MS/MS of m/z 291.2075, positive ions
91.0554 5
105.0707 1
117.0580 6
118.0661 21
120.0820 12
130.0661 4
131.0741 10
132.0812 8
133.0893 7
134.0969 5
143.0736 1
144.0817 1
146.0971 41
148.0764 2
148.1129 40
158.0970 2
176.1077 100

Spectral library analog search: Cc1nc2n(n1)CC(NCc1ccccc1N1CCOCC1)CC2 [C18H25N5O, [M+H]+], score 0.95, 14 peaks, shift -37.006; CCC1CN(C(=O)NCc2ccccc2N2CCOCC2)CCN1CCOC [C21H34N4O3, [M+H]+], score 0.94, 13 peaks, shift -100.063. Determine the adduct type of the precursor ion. [M+H]+. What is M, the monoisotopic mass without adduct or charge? 290.1994. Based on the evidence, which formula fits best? C17H26N2O2. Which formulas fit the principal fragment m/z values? 176.1077 C11H14NO+, 148.1129 C10H14N+, 146.0971 C10H12N+, 120.0820 C8H10N+, 118.0661 C8H8N+. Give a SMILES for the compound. OC1CCC(NCc2ccccc2N2CCOCC2)CC1. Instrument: Bruker timsTOF Pro 2. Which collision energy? 40 eV. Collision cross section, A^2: 170.6.
